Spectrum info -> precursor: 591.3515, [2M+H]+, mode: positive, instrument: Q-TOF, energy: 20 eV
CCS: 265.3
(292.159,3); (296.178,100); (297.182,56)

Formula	C15H25N3OS
Fragments	296.178 C15H26N3OS+
